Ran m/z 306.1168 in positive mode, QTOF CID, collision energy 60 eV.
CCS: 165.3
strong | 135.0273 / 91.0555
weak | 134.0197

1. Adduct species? [M+H]+
2. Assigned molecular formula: C16H19NO3S
3. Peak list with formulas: 135.0273 C8H7S+; 134.0197 C8H6S+; 91.0555 C7H7+
4. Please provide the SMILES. CC(CN(C(=O)C1CSc2ccccc21)C1CC1)C(=O)O
